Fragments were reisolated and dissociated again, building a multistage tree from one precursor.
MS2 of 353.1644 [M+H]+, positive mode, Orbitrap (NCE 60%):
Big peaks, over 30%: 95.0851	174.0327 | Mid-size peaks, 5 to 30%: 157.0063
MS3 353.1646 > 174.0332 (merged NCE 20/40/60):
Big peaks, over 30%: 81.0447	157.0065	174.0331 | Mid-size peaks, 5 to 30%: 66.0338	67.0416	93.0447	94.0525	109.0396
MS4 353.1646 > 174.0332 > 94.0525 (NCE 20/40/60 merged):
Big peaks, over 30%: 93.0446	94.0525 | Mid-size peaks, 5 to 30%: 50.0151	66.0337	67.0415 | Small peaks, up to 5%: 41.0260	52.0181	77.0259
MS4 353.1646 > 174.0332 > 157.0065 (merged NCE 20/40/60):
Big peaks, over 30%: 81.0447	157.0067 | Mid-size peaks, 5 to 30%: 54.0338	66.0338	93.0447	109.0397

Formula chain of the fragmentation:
C16H25N4O3S+ -(C11H17NO)-> C5H8N3O2S+ -(H2NO2S)-> C5H6N2+
C16H25N4O3S+ -(C11H17NO)-> C5H8N3O2S+ -(H3N)-> C5H5N2O2S+
1. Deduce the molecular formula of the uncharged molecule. C16H24N4O3S
2. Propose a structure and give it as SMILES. CC(C)NC(=O)NS(=O)(=O)c1cnccc1NC1CC2CCC1C2
